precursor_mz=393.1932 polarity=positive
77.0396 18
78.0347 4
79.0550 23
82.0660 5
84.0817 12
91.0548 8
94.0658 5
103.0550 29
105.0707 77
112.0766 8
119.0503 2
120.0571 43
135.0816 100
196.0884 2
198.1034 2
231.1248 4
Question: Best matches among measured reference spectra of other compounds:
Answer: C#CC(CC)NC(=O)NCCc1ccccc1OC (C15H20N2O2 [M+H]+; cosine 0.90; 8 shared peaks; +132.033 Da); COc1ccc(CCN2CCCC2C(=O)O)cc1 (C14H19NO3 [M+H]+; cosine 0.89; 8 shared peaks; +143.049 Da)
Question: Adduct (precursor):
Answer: [M+H]+
Question: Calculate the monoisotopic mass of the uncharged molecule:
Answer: 392.1848
Question: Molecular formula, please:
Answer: C22H24N4O3
Question: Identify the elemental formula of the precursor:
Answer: C22H25N4O3+
Question: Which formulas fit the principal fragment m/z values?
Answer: 135.0816 C9H11O+; 120.0571 C6H6N3+; 112.0766 C6H10NO+; 105.0707 C8H9+; 103.0550 C8H7+; 84.0817 C5H10N+; 79.0550 C6H7+; 77.0396 C6H5+
Question: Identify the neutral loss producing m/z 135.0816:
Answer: C13H14N4O2
Question: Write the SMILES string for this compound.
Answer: COc1cccc(C(C)C(=O)N2CCC(c3nc(-c4ccccn4)no3)CC2)c1
Question: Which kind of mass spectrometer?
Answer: Bruker timsTOF Pro 2
Question: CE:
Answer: 60 eV
Question: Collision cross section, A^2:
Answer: 181.2
